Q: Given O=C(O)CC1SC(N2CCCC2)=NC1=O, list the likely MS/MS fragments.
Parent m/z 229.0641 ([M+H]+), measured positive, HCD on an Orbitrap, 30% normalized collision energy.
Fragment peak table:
86.9898[2%] "C3H3OS+" / 97.0759[52%] "C5H9N2+" / 114.0371[16%] "C5H8NS+" / 183.0585[93%] "C8H11N2OS+" / 211.0534[100%] "C9H11N2O2S+" /
229.0640[39%] "C9H13N2O3S+"
